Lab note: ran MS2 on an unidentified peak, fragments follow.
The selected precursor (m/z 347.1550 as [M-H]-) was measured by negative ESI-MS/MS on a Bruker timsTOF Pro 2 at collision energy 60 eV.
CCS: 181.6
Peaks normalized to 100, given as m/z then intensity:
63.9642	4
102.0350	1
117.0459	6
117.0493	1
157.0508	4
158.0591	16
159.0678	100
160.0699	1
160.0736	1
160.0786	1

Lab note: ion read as [M-H]-, so M = 347.1550 + 1.0073 = 348.1623 Da.
Elemental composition C17H24N4O2S (+0.8 ppm, RDBE 8), picked from 56 formulas within 10 ppm.
Candidate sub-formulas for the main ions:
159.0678 C8H7N4-, loss of C9H16O2S
157.0508 C8H5N4-, loss of C9H18O2S
63.9642 O2S-, loss of C17H23N4
Best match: 1-cyclopentyl-N-{2-[4-(propan-2-yl)-4H-1,2,4-triazol-3-yl]phenyl}methanesulfonamide (C17H24N4O2S), SMILES CC(C)n1cnnc1-c1ccccc1NS(=O)(=O)CC1CCCC1
